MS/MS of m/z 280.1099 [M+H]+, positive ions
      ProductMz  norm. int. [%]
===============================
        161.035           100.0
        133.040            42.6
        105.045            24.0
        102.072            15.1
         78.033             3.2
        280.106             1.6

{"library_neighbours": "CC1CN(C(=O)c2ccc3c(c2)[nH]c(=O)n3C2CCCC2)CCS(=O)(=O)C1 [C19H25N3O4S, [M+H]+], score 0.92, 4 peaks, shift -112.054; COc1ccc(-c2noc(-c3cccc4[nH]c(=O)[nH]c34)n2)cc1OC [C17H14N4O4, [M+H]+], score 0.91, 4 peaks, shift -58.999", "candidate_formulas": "C14H18NO3P (+0.7 ppm), C13H14FN3O3 (+2.5 ppm), C11H19FNO4P (-3.4 ppm); 26 CHNOPSFCl formulas within 10 ppm", "formula": "C13H14FN3O3", "smiles": "O=C(c1ccc2[nH]c(=O)[nH]c2c1)N1CC(F)CC1CO", "name": "5-[(2S,4S)-4-fluoro-2-(hydroxymethyl)pyrrolidine-1-carbonyl]-2,3-dihydro-1H-1,3-benzodiazol-2-one", "instrument": "Bruker timsTOF Pro 2", "collision_energy": "20/40/60 eV combined", "ccs": "235.2"}
